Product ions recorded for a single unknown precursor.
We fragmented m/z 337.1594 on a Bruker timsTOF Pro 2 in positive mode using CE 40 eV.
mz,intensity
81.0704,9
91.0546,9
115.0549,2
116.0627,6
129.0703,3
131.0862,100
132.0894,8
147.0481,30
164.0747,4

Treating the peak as [M+H]+ leaves a neutral of 337.1594 - 1.0073 = 336.1521 Da.
Accurate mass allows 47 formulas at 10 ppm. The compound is C17H24N2O3S (+4.0 ppm, 7 rings plus double bonds).
Identify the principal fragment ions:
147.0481 C6H11O2S+, loss of C11H14N2O
131.0862 C10H11+, loss of C7H14N2O3S
116.0627 C9H8+, loss of C8H17N2O3S
91.0546 C7H7+, loss of C10H18N2O3S; benzyl/tropylium
81.0704 C6H9+, loss of C11H16N2O3S
Parts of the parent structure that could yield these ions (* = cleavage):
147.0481 *CC1CCS(=O)(=O)CC1
131.0862 *Cc1ccc2c(c1)CCC2
116.0627 *c1ccc2c(c1)CCC2
Conclusion: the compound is O=C(NCc1ccc2c(c1)CCC2)NCC1CCS(=O)(=O)CC1, formula C17H24N2O3S.
